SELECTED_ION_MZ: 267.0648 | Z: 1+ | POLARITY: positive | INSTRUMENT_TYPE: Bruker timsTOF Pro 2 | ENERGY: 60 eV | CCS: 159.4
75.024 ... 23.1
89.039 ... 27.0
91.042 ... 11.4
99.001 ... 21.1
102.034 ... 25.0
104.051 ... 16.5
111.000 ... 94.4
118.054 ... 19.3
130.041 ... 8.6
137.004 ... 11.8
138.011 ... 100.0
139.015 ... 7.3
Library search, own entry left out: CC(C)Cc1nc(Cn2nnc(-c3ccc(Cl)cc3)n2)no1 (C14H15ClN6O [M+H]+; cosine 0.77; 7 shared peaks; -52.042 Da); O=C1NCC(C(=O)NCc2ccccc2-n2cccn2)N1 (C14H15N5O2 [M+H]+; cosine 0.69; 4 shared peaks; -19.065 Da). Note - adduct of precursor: [M+H]+. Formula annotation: C11H11ClN4O2. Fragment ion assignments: 111.000 C6H4Cl+; 75.024 C6H3+. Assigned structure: COC(=O)CCn1nnc(-c2ccc(Cl)cc2)n1. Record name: methyl 3-[5-(4-chlorophenyl)-2H-1,2,3,4-tetrazol-2-yl]propanoate.
